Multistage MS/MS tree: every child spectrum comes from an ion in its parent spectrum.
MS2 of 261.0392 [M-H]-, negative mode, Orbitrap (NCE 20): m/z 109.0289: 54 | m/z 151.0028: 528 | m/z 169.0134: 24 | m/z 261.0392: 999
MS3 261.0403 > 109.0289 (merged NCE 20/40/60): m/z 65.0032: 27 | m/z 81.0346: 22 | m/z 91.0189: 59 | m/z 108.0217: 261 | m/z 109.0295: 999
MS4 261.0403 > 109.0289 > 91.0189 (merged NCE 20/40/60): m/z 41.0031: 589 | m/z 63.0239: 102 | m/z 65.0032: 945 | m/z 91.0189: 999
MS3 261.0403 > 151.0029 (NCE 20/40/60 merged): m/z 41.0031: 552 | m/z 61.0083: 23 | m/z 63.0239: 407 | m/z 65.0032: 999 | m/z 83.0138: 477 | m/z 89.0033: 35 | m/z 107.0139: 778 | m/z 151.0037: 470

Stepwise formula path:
C13H9O6- -(C7H4O4)-> C6H5O2- -(H2O)-> C6H3O-
C13H9O6- -(C6H6O2)-> C7H3O4-
formula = C13H10O6
np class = Polyketides > Phloroglucinols > Acyl phloroglucinols
name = Maclurin
smiles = O=C(c1ccc(O)c(O)c1)c1c(O)cc(O)cc1O
